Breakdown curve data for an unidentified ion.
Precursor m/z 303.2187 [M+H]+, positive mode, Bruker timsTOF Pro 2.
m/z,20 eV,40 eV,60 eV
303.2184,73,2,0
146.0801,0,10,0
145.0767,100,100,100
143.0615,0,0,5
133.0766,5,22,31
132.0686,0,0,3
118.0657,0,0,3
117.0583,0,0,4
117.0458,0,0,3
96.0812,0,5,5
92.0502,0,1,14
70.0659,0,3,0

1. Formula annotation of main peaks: 145.0767 C9H9N2+, 133.0766 C8H9N2+, 92.0502 C6H6N+
2. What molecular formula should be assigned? C17H26N4O
3. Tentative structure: Cc1cccn2c(CNC3(CCO)CCN(C)CC3)cnc12
